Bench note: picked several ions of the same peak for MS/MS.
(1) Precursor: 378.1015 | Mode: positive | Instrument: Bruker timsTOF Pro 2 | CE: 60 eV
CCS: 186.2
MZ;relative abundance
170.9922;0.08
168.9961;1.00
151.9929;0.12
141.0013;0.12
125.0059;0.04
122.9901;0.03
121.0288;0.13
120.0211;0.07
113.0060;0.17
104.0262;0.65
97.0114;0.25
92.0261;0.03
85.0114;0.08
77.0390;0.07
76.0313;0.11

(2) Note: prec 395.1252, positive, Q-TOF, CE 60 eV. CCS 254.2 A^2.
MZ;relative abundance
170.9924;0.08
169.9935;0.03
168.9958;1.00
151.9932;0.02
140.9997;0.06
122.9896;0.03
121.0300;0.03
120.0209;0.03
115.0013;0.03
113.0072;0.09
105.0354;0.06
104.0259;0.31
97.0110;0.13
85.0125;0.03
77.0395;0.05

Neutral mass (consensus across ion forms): 377.0942 from 378.1015 as [M+H]+, 377.0914 from 395.1252 as [M+NH4]+
1. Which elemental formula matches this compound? C18H19NO6S
2. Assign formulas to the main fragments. from the [M+H]+ precursor, 168.9961 C7H5O3S+, 121.0288 C7H5O2+, 113.0060 C5H5OS+, 104.0262 C7H4O+, 97.0114 C5H5S+
3. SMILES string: CCS(=O)(=O)c1ccccc1C(=O)Nc1cccc(OCC(=O)OC)c1
